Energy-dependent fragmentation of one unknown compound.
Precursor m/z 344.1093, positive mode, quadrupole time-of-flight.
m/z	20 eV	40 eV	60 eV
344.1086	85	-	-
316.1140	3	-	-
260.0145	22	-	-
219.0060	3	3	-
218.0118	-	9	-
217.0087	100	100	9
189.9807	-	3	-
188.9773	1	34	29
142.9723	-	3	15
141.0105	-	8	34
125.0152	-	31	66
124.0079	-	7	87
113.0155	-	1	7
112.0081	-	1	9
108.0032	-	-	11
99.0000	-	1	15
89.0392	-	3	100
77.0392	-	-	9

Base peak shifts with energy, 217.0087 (C9H10ClO2S+) first, then 89.0392 (C7H5+) at the top of the ramp.
- Which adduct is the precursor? [M+H]+
- Write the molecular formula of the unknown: C16H22ClNO3S
- Output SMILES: CCCC1(C(=O)NCc2cc(Cl)cc(S(=O)(=O)CC)c2)CC1
